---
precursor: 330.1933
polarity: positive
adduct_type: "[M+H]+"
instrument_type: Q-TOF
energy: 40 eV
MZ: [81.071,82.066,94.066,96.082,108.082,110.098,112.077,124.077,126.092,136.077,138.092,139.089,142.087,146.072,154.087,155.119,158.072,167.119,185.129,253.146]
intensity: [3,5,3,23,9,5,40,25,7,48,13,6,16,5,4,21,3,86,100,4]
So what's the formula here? C17H23N5O2. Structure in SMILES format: CNC(=O)CC1(O)CCCN(Cc2ncnn2-c2ccccc2)C1. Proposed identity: 2-{3-hydroxy-1-[(1-phenyl-1H-1,2,4-triazol-5-yl)methyl]piperidin-3-yl}-N-methylacetamide.
